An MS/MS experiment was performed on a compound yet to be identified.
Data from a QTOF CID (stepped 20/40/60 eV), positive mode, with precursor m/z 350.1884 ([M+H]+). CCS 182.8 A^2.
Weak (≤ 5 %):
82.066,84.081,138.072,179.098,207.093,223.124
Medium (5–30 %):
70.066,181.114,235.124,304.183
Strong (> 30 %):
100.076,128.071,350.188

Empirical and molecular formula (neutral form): C18H24FN3O3. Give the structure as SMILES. O=C(O)C1CCCN1CCC(=O)N1CCN(c2ccc(F)cc2)CC1.
